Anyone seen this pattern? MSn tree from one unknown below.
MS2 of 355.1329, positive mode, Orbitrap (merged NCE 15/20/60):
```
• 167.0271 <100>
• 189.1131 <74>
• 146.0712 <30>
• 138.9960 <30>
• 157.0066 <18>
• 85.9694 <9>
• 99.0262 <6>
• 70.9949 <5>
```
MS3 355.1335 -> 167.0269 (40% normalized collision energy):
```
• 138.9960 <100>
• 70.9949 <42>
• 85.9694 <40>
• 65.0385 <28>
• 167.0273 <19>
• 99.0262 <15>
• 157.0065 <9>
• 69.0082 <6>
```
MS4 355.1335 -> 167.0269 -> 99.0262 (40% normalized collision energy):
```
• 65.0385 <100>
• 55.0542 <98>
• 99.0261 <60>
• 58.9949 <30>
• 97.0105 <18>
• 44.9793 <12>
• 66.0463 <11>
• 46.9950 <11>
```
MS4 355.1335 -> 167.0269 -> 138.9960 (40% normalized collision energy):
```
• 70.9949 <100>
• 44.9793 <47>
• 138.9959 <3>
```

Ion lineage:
C17H19N6OS+ -(C10H12N4)-> C7H7N2OS+ -(C2H4)-> C5H3N2OS+
{"adduct": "[M+H]+", "formula": "C17H18N6OS", "smiles": "s1cc(C2CC2)nc1NC(=O)N1CCN(c2ccc(C#N)cn2)CC1"}
